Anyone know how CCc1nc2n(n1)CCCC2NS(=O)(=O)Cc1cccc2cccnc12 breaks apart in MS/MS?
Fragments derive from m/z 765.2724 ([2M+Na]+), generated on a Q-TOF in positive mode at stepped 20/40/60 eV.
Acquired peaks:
s (over 30%): m/z 394.1307 [C18H21N5NaO2S+]
m (5 to 30%): m/z 189.1114 [C8H14N4Na+] 235.0618
